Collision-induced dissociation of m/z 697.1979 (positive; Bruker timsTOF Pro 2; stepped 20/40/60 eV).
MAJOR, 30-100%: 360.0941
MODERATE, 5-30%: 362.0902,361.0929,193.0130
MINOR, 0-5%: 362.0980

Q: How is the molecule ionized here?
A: [2M+Na]+
Q: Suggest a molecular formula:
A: C14H19N5OS2
Q: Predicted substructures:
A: amide; thioether; thiophene
Q: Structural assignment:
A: CCC1c2ccsc2CCN1C(=O)CSc1nnc(N)n1C
